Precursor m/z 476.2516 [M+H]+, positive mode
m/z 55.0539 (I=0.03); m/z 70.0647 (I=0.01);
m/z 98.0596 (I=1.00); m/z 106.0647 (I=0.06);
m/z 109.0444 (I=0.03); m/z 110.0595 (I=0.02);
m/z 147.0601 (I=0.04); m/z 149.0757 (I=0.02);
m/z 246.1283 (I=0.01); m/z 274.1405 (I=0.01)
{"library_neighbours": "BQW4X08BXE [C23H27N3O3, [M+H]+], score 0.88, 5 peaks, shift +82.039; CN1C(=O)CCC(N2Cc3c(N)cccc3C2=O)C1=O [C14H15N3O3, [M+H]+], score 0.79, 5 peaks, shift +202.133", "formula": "C29H31F2N3O", "fragments": "147.0601 C10H8F+; 106.0647 C7H8N+; 98.0596 C5H8NO+", "rdbe": "15", "class": "Benzene and substituted derivatives / Diphenylmethanes", "groups": "lactam, tertiary amine, aniline nitrogen, benzene ring, piperidine, aryl fluoride", "smiles": "c1(C(CCCN2CCC3(CC2)C(=O)NCN3c2ccccc2)c2ccc(F)cc2)ccc(F)cc1", "name": "Fluspirilene", "instrument": "Orbitrap ID-X", "collision_energy": "45% (normalized)"}
